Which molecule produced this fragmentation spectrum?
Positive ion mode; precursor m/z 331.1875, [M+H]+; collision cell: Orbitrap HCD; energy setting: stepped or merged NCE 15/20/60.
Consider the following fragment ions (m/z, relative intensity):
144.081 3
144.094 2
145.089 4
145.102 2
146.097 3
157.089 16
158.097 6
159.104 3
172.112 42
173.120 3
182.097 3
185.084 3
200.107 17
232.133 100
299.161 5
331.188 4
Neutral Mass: 330.1804
Precursor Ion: C16H23N6O2+
Fragments: 299.161 C15H19N6O+, 232.133 C14H18NO2+, 200.107 C13H14NO+, 182.097 C13H12N+, 172.112 C12H14N+, 158.097 C11H12N+, 157.089 C11H11N+, 145.089 C10H11N+
Neutral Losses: CH4O (methanol) to 299.161
Formula: C16H22N6O2
Rdbe: 9
Groups: methoxy; aniline nitrogen; carbamate; benzene ring
Smiles: COC(=O)N1CCCC(Nc2nnn(C)n2)c2cc(C)cc(C)c21
